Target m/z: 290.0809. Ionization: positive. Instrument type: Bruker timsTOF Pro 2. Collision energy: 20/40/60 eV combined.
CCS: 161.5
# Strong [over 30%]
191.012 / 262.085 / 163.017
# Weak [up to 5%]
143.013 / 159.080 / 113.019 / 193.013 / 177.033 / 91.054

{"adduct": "[M+H-H2O]+", "formula": "C13H13F4NO3", "neutral_losses": "CO (carbon monoxide) to 262.085", "groups": "carboxylic acid; amide; benzene ring; trifluoromethyl; aryl fluoride", "smiles": "CC(C)C(NC(=O)c1cccc(C(F)(F)F)c1F)C(=O)O"}
